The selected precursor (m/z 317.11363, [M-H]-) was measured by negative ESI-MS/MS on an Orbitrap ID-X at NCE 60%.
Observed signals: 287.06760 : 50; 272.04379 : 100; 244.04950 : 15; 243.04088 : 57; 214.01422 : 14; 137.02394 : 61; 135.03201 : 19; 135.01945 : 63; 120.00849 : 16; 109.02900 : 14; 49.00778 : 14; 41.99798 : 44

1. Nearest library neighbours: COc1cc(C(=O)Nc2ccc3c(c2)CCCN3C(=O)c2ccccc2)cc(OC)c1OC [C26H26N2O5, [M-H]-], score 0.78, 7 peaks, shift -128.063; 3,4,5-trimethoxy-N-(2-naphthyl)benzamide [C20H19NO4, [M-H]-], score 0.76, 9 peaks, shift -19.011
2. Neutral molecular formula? C16H18N2O5
3. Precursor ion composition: C16H17N2O5-
4. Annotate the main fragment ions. 287.06760 C14H11N2O5-, 135.03201 C7H5NO2-, 135.01945 C6H3N2O2-, 120.00849 C6H2NO2-, 41.99798 CNO-
5. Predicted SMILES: COc1ccc(NC(=O)c2cc(OC)c(OC)c(OC)c2)cn1
